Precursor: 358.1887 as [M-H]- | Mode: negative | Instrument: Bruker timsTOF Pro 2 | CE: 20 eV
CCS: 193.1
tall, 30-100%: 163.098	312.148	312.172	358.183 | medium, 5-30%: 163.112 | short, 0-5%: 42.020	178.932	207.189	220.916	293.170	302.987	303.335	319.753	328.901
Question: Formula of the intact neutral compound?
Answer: C18H25N5O3
Question: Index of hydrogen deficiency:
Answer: 9
Question: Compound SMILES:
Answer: COc1ccccc1CN(C)C(=O)CN1CC(OC)C(c2c[nH]nn2)C1
Question: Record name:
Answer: 2-[(3S,4S)-3-methoxy-4-(1H-1,2,3-triazol-4-yl)pyrrolidin-1-yl]-N-[(2-methoxyphenyl)methyl]-N-methylacetamide
